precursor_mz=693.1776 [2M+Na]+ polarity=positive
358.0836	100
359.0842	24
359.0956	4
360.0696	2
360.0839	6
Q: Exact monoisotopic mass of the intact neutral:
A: 335.0940
Q: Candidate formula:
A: C15H17N3O4S
Q: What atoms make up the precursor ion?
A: C30H34N6NaO8S2+
Q: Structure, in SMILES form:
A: COC(=O)CCc1nnc(NCc2ccc3c(c2)OCCO3)s1
Q: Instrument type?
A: Bruker timsTOF Pro 2
Q: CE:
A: 20 eV
Q: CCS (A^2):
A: 242.7
